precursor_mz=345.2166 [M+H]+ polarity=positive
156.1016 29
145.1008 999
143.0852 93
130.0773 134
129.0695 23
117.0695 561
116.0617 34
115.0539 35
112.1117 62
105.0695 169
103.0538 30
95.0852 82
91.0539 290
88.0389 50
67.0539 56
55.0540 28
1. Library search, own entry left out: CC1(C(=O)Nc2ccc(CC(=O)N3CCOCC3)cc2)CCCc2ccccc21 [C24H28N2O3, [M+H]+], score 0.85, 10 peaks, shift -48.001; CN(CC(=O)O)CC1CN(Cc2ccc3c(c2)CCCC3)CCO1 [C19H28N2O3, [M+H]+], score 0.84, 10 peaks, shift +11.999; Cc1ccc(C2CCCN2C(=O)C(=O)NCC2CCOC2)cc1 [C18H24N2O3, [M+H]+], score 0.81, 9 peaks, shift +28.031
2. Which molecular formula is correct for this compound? C20H28N2O3
3. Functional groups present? amide; alcohol; benzene ring; piperidine
4. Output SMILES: CC1CC(CO)CN(C(=O)C(=O)NC2CC(C)(C)c3ccccc32)C1
5. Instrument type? Orbitrap ID-X
6. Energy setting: 60% (normalized)
